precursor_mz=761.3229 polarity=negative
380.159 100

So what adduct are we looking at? [2M-H]-. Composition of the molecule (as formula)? C19H22F3N3O2. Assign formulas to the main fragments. 380.159 C19H21F3N3O2-. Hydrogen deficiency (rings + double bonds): 9. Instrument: Bruker timsTOF Pro 2. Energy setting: 20/40/60 eV combined. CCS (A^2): 273.0.
